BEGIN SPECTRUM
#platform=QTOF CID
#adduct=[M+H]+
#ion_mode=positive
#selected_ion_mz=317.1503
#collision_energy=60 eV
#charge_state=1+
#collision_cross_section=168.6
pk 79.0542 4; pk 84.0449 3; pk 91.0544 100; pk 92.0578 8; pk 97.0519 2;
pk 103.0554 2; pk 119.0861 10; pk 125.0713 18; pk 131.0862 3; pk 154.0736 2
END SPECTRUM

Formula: C17H20N2O4
Smiles: Cn1c(COC(=O)C(C)(C)c2ccccc2)cc(=O)n(C)c1=O
